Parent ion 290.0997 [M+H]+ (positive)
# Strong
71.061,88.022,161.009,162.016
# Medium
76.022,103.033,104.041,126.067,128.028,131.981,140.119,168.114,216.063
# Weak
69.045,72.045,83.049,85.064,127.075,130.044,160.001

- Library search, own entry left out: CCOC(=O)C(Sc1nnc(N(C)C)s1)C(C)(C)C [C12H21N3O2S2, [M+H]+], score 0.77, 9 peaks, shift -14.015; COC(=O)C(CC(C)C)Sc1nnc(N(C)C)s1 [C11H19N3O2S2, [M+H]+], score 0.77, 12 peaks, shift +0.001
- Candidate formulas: C11H19N3O2S2 (+1.9 ppm), C6H20ClN7S2 (+4.9 ppm), C9H16N5O4P (-5.4 ppm), C13H20ClNO2S (+7.3 ppm); 37 CHNOPSFCl formulas within 10 ppm
- State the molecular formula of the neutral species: C11H19N3O2S2
- Peak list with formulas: 216.063 C8H14N3S2+; 162.016 C4H8N3S2+; 130.044 C4H8N3S+; 128.028 C4H6N3S+; 127.075 C7H11O2+
- Write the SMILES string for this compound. CCCC(Sc1nnc(N(C)C)s1)C(=O)OCC
- Instrument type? Bruker timsTOF Pro 2
- Energy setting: 40 eV
- Collision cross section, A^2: 164.1
